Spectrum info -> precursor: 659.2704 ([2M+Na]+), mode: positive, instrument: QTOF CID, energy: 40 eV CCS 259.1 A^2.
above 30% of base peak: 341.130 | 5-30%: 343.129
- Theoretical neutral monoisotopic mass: 318.1402
- Determine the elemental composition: C17H22N2O2S
